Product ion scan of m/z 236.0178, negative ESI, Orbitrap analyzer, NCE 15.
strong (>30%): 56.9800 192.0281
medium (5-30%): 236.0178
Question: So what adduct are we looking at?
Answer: [M-H]-
Question: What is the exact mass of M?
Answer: 237.0260
Question: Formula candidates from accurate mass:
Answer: C14H7NOS (+1.0 ppm), C5H11Cl2F2N3O (+1.5 ppm), C6H11N3O3S2 (+3.8 ppm), C11H8FNO2S (-3.8 ppm); 9 CHNOPSFCl formulas within 5 ppm
Question: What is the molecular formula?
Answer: C11H8FNO2S
Question: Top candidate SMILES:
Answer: O=C(O)c1cnc(Cc2ccc(F)cc2)s1
Question: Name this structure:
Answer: 2-[(4-fluorophenyl)methyl]-1,3-thiazole-5-carboxylic acid
